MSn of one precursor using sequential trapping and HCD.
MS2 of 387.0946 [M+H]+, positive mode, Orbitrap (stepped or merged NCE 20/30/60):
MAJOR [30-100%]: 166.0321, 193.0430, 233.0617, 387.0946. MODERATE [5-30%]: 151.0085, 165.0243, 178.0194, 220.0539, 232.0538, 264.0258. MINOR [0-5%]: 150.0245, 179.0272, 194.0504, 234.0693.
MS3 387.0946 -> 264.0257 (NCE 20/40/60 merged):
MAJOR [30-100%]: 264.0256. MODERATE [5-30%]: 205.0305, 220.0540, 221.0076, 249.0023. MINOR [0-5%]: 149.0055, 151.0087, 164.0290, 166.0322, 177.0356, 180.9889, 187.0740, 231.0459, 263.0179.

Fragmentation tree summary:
C18H19N4O2S2+ -(C7H9NO)-> C11H10N3OS2+
{"formula": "C18H18N4O2S2", "smiles": "COc1ccc2c(c1)SCC(NNC1=Nc3ccc(OC)cc3SC1)=N2", "name": "7-methoxy-3-[2-(7-methoxy-2H-1,4-benzothiazin-3-yl)hydrazino]-2H-1,4-benzothiazine"}
